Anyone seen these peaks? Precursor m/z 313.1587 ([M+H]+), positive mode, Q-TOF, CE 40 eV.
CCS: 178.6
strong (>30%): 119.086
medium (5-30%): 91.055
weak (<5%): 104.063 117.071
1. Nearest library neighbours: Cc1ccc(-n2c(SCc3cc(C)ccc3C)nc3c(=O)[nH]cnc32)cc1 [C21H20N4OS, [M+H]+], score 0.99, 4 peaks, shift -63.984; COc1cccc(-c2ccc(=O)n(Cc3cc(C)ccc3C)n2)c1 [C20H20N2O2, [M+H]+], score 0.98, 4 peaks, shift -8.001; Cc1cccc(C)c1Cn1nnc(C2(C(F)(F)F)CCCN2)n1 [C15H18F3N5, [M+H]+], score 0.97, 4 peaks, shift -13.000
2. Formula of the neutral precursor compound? C15H24N2O3S
3. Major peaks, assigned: 119.086 C9H11+; 91.055 C7H7+
4. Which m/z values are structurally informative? 91.055 = benzyl/tropylium
5. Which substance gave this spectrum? [(3,4-dimethylphenyl)methyl][2-(morpholine-4-sulfonyl)ethyl]amine
6. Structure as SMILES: Cc1ccc(CNCCS(=O)(=O)N2CCOCC2)cc1C
